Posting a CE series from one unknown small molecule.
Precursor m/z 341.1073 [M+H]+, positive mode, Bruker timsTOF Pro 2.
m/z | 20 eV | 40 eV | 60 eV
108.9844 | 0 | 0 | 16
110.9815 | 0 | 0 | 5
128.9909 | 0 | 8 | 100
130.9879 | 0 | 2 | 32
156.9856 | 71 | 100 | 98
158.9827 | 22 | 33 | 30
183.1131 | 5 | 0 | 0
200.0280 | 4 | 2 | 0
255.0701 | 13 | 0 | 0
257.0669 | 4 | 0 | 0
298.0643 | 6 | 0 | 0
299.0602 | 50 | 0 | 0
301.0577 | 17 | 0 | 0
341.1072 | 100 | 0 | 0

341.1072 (C16H19ClFN2O3+) dominates at low energy and 128.9909 (C6H3ClF+) at high energy.
{"fragments": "299.0602 C13H13ClFN2O3+; 255.0701 C12H13ClFN2O+; 156.9856 C7H3ClFO+; 128.9909 C6H3ClF+; 108.9844 C6H2Cl+", "formula": "C16H18ClFN2O3", "smiles": "CC1CC(N2CCN(C(=O)c3ccc(F)cc3Cl)CC2)C(=O)O1", "name": "3-[4-(2-chloro-4-fluorobenzoyl)piperazin-1-yl]-5-methyloxolan-2-one"}
